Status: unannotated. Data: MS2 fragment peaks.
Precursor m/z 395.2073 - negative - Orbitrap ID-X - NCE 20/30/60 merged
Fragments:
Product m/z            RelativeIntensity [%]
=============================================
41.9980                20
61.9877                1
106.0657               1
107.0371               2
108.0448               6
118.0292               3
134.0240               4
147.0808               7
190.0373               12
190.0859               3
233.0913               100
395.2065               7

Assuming [M-H]-, subtracting the adduct gives 395.2073 + 1.0073 = 396.2146 Da for the neutral.
My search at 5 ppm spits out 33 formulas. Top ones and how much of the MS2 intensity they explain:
C17H29ClN8O -1.8 ppm, 99%
C12H26F2N10O3 -2.9 ppm, 95%
C22H28N4O3 -3.9 ppm, 100%
Top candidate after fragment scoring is C22H28N4O3 at -3.9 ppm with RDBE 11.
Main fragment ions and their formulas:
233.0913 C12H13N2O3-, loss of C10H14N2
190.0373 C9H6N2O3-, loss of C13H21N2
134.0240 C7H4NO2-, loss of C15H23N3O
118.0292 C7H4NO-, loss of C15H23N3O2
108.0448 C6H6NO-, loss of C16H21N3O2
41.9980 CNO-, loss of C21H27N3O2; cyanate
So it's CC(C)C(NC(=O)N1CCN(c2ccccc2)CC1)C(=O)Nc1ccc(O)cc1, which fits C22H28N4O3.
